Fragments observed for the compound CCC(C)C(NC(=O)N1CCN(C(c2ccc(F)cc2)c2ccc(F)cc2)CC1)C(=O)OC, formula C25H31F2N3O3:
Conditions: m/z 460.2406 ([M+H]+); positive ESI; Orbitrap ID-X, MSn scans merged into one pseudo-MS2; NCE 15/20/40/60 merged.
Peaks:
Abundant (30-100%): m/z 183.060 [C13H8F+]	203.067 [C13H9F2+]
Less abundant (5-30%): m/z 163.054 [C13H7+]	181.045 [C13H6F+]	182.053	201.051 [C13H7F2+]
Low abundance (0-5%): m/z 133.045 [C9H6F+]	157.045	170.053	188.043	202.059 [C13H8F2+]
